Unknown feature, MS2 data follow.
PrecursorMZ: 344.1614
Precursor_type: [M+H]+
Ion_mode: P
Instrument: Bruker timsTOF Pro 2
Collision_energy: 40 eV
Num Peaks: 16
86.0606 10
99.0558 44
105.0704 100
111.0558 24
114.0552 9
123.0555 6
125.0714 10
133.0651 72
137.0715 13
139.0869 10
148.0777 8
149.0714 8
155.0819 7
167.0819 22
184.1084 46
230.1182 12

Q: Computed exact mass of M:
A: 343.1532
Q: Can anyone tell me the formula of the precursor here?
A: C18H22N3O4+
Q: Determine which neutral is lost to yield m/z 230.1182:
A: C4H6N2O2
Q: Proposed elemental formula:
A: C18H21N3O4
Q: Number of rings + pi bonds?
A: 10
Q: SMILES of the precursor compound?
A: Cn1cc(OC2COCC2NC(=O)Cc2ccc3c(c2)COC3)cn1
Q: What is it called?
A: 2-(1,3-dihydro-2-benzofuran-5-yl)-N-[(3S,4S)-4-[(1-methyl-1H-pyrazol-4-yl)oxy]oxolan-3-yl]acetamide
